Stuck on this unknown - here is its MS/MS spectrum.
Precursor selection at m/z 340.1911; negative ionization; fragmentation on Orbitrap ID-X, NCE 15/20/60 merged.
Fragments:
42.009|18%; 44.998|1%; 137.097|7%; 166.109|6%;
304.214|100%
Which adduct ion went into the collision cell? [M+Cl]-. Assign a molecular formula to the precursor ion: C16H27ClN5O-. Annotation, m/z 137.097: C9H13O-. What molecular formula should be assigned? C16H27N5O. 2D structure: C1CCC(C)C(CC(=O)N2CCCC(Cc3nn[nH]n3)C2)C1.
